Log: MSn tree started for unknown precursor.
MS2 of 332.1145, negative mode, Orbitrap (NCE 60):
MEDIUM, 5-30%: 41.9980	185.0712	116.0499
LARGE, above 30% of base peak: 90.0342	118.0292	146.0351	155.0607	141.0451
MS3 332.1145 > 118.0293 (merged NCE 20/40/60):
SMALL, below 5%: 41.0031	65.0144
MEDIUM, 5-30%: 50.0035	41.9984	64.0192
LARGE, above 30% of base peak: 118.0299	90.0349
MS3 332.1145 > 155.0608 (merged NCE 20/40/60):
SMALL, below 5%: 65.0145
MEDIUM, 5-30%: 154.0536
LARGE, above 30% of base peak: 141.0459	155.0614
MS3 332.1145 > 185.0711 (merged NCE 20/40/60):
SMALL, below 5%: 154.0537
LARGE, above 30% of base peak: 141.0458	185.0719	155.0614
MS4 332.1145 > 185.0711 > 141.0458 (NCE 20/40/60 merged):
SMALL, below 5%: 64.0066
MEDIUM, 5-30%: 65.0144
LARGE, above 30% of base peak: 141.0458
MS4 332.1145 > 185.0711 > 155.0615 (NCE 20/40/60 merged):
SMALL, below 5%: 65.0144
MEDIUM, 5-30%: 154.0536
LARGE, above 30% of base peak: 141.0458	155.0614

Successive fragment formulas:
C18H14N5O2- -(C8H7N3O2)-> C10H7N2-
C18H14N5O2- -(C7H5N3O)-> C11H9N2O- -(C2H4O)-> C9H5N2-
C18H14N5O2- -(C7H5N3O)-> C11H9N2O- -(CH2O)-> C10H7N2-
{"adduct": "[M-H]-", "formula": "C18H15N5O2", "smiles": "O=C(NCCn1nnc2ccccc2c1=O)c1c[nH]c2ccccc12"}
